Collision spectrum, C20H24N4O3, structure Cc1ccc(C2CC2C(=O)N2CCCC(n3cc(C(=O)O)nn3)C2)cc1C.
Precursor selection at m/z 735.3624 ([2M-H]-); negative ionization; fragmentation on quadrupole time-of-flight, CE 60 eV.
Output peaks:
123.093 82
159.081 78
171.082 129
189.104 123
202.124 164
212.108 999
295.182 384
323.188 628
Ion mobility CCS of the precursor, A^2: 267.4
